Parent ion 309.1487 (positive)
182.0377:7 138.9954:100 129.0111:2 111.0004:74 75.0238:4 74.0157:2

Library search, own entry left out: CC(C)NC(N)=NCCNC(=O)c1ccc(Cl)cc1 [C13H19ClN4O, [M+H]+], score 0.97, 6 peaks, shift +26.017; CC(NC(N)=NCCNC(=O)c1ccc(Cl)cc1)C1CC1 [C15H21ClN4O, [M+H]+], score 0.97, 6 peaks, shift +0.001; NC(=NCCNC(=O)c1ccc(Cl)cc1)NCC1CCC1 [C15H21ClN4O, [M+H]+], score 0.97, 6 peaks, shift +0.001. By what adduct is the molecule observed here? [M+H]+. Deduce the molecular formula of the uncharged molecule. C15H21ClN4O. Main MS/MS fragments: 182.0377 C9H9ClNO+; 138.9954 C7H4ClO+; 111.0004 C6H4Cl+; 75.0238 C6H3+. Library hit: N-[2-({amino[(2-cyclopropylethyl)amino]methylidene}amino)ethyl]-4-chlorobenzamide. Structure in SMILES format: NC(=NCCNC(=O)c1ccc(Cl)cc1)NCCC1CC1. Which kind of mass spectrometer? Bruker timsTOF Pro 2. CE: 60 eV. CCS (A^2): 181.0.
